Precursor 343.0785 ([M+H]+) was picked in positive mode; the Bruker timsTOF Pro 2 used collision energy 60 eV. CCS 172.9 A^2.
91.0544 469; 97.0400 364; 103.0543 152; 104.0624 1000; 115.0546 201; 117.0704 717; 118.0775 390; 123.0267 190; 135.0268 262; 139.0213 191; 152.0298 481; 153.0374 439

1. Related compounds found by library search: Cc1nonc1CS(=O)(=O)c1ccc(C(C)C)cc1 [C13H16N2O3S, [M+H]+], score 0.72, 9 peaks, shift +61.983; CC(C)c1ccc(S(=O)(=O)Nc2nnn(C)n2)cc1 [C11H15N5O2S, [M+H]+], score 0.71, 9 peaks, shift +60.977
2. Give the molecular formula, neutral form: C14H18N2O4S2
3. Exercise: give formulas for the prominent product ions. 152.0298 C8H8OS+; 117.0704 C9H9+; 104.0624 C8H8+
4. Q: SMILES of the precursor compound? CC(C)c1ccc(S(=O)Cc2nc(CS(C)(=O)=O)no2)cc1
